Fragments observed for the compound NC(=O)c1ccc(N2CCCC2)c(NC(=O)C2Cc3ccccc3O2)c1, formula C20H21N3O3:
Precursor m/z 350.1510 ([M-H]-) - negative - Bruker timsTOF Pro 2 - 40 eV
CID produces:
> 30 %:
119.0503 [C8H7O-] 135.0554 160.0523 [C8H6N3O-] 174.0674 [C9H8N3O-] 204.1141
5–30 %:
150.0658 173.0791 176.0828
≤ 5 %:
107.0631 [C6H7N2-] 117.0448 150.0706 175.0879 [C10H11N2O-]
